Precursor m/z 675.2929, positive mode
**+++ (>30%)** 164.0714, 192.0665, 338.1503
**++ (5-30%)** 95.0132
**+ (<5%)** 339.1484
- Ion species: [2M+H]+
- Mass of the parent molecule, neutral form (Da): 337.1426
- Which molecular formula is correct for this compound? C19H19N3O3
- Annotated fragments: 338.1503 C19H20N3O3+; 192.0665 C10H10NO3+; 164.0714 C9H10NO2+
- Compound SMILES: O=C(C1CCCN1C(=O)c1ccco1)N(C)Cc1ccc(C#N)cc1
- Instrument: Bruker timsTOF Pro 2
- Which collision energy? stepped 20/40/60 eV
- Collision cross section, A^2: 233.1
